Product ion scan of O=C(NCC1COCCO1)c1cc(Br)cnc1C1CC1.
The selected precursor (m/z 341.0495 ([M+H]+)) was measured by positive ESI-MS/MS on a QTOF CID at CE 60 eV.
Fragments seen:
- Strong (over 30%): 117.058 [C8H7N+]
- Medium (5 to 30%): 89.039 / 90.047 / 116.050 [C8H6N+] / 145.053 [C9H7NO+] / 194.968 [C8H6BrN+] / 195.976 [C8H7BrN+] / 223.971 [C9H7BrNO+]
- Weak (up to 5%): 144.045 [C9H6NO+]
